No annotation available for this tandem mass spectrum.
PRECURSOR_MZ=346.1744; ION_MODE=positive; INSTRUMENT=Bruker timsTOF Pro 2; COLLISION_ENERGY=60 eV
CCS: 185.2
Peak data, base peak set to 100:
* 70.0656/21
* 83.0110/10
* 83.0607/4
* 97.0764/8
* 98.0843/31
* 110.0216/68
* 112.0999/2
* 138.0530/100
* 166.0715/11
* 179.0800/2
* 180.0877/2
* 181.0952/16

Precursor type [M+H]+; M(neutral) = 346.1744 - 1.0073 = 345.1671 Da.
Elemental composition C16H22F3N3O2 (+2.1 ppm, RDBE 6), picked from 48 formulas within 10 ppm.
Fragment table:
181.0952 C7H12F3N2+, loss of C9H11NO2
138.0530 C5H7F3N+, loss of C11H16N2O2
110.0216 C3H3F3N+, loss of C13H20N2O2
98.0843 C5H10N2+, loss of C11H13F3NO2
70.0656 C4H8N+, loss of C12H15F3N2O2
Observed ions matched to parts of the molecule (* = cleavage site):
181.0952 *CN1CCN(CC(F)(F)F)CC1
Final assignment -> N-(2-methoxyphenyl)-3-[4-(2,2,2-trifluoroethyl)piperazin-1-yl]propanamide, C16H22F3N3O2, N1(CC(F)(F)F)CCN(CCC(=O)Nc2ccccc2OC)CC1
